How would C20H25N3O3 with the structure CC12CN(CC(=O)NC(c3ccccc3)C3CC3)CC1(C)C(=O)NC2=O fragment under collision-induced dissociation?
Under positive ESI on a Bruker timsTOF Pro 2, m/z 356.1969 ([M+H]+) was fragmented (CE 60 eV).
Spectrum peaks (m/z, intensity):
91.054 | 999 <C7H7+>; 116.062 | 201 <C9H8+>; 131.086 | 199 <C10H11+>; 129.070 | 119 <C10H9+>; 115.055 | 100 <C9H7+>; 103.054 | 46 <C8H7+>; 181.098 | 39 <C9H13N2O2+>; 128.062 | 37 <C10H8+>; 110.097 | 20 <C7H12N+>
Ion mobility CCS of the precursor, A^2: 192.1
